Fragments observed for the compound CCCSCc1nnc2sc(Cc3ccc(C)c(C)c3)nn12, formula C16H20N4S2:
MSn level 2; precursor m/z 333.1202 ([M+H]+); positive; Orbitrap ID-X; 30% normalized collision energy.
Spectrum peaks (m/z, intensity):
m=83.9901;h=860
m=119.0854;h=122
m=232.0905;h=64
m=257.0854;h=999
m=258.0930;h=28
m=333.1200;h=262
